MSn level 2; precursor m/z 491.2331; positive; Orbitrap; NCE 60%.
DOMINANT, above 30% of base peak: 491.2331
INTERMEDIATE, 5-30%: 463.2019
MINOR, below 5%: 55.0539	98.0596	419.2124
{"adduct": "[M]+", "formula": "C32H31N2O3+", "fragments": "463.2019 C30H27N2O3+", "neutral_losses": "C2H4 (ethylene) to 463.2019", "class": "Organoheterocyclic compounds > Benzopyrans > 1-benzopyrans", "smiles": "O1c2c(cc3c4c2CCCN4CCC3)C(c2ccccc2C(=O)O)=c2cc3c4c(c21)CCC[N+]=4CCC3"}
